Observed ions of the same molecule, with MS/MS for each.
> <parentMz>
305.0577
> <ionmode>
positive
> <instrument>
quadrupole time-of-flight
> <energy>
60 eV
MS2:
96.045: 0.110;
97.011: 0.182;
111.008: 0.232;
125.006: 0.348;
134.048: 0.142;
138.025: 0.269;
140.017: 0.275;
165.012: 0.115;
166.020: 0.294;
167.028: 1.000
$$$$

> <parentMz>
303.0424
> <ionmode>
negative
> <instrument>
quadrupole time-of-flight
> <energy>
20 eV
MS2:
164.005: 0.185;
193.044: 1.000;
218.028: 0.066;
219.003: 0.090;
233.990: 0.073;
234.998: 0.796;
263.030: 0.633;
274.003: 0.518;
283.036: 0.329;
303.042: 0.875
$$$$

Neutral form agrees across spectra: 304.0504 from 305.0577 as [M+H]+, 304.0497 from 303.0424 as [M-H]-.
Based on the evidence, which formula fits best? C12H11F3N2O2S. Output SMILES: CCOc1ccc2nc(NC(=O)CC(F)(F)F)sc2c1.
